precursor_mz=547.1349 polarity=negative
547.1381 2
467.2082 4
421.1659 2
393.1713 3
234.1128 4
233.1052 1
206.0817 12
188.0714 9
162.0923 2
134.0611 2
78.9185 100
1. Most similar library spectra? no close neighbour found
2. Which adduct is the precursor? [M-H]-
3. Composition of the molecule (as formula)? C28H29BrN4O3
4. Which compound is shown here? Zaurategrast ethyl ester
5. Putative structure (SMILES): CCOC(=O)C(Cc1ccc(Nc2nccc3ccncc23)cc1)NC1=C(Br)C(=O)C12CCCCC2
6. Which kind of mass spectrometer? Orbitrap ID-X, MSn scans merged into one pseudo-MS2
7. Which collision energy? merged NCE 20/30/40/60
